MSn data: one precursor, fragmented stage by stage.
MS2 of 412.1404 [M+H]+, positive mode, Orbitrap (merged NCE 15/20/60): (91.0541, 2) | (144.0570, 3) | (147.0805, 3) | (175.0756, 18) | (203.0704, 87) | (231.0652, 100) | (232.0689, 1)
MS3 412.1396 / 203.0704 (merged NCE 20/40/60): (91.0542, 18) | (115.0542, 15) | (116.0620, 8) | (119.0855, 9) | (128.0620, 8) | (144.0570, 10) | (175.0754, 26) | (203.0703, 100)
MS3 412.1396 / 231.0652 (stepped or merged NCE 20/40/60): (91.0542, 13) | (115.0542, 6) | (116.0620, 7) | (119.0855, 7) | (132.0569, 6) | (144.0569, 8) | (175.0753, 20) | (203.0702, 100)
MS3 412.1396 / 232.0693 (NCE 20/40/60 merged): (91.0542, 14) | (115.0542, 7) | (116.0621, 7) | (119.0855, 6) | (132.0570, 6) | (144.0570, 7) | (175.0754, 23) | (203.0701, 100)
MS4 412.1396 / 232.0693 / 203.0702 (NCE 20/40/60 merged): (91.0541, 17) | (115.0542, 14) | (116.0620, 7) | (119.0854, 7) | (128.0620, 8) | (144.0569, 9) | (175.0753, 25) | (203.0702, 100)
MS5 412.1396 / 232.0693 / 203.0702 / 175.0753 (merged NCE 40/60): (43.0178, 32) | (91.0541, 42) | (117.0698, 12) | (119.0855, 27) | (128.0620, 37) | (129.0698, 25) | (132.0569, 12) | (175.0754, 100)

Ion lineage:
C22H22NO7+, minus C10H11NO4 gives C12H11O3+
C22H22NO7+, minus C9H11NO3 gives C13H11O4+
1. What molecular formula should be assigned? C22H21NO7
2. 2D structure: N(C(=O)Cc1c(C)c2c(O)cc(C)cc2oc1=O)C(Cc1ccc(O)cc1)C(=O)O
3. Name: EiM07-29502
